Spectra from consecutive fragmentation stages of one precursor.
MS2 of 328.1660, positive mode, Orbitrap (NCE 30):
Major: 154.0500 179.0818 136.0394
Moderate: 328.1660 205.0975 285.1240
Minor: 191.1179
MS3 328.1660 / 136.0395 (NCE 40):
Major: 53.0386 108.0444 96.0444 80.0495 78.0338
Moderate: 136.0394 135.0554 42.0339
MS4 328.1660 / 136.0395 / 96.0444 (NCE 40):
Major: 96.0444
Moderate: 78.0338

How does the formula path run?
C18H22N3O3+, minus C11H16N2O gives C7H6NO2+, minus C2O gives C5H6NO+
What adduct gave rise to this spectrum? [M+H]+
What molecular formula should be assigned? C18H21N3O3
Report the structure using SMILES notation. COc1ccccc1N1CCN(C(=O)c2cccn(C)c2=O)CC1
